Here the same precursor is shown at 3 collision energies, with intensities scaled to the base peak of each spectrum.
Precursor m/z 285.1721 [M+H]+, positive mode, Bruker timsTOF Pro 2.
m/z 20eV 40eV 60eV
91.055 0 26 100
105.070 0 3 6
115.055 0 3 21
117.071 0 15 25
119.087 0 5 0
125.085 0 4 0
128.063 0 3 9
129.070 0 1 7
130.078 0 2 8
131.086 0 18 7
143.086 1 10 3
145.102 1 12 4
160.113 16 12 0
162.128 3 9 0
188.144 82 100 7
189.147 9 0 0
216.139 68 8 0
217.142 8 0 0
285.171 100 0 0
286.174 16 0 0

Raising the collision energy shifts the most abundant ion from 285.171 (C16H21N4O+) to 91.055 (C7H7+).
{"fragments": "216.139 C14H18NO+; 188.144 C13H18N+; 160.113 C11H14N+; 145.102 C11H13+; 143.086 C11H11+; 131.086 C10H11+; 117.071 C9H9+; 115.055 C9H7+", "formula": "C16H20N4O", "smiles": "CC(C(=O)N1CCC(Cc2ccccc2)C1)n1cncn1"}
